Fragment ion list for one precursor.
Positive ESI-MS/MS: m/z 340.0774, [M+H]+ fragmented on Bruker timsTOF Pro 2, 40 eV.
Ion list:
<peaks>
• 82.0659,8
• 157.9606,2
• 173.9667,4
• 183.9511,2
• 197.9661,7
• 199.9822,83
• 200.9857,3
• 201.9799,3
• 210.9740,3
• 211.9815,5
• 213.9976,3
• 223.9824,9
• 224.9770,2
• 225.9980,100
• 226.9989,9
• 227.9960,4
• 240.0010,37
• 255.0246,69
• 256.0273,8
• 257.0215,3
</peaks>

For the [M+H]+ case the neutral comes to 340.0774 - 1.0073 = 339.0701 Da.
The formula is C13H18BrN5O (+1.9 ppm, RDBE 7).
Annotated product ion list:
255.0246 C9H12BrN4+, loss of C4H7NO
225.9980 C8H9BrN3+, loss of C5H10N2O
223.9824 C8H7BrN3+, loss of C5H12N2O
211.9815 C7H7BrN3+, loss of C6H12N2O
199.9822 C6H7BrN3+, loss of C7H12N2O
197.9661 C6H5BrN3+, loss of C7H14N2O
82.0659 C5H8N+, loss of C8H11BrN4O
Assign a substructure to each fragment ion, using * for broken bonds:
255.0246 *CN1CCN(c2ncc(Br)cn2)CC1
225.9980 *CCN(CC*)c1ncc(Br)cn1
223.9824 *CCN(CC*)c1ncc(Br)cn1
Note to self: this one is N1(CC(=O)NC2CC2)CCN(c2ncc(Br)cn2)CC1, C13H18BrN5O.
